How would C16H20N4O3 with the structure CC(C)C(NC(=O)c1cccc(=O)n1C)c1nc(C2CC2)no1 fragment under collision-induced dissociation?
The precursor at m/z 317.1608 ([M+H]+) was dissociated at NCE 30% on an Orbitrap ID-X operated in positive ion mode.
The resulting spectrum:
83.0603	3	C4H7N2+
108.0443	52	C6H6NO+
110.0600	3	C6H8NO+
122.0963	2
136.0392	99	C7H6NO2+
150.0786	2	C8H10N2O+
153.0657	4	C7H9N2O2+
164.1069	40
165.1023	5	C9H13N2O+
207.1127	100	C11H15N2O2+
317.1607	27	C16H21N4O3+
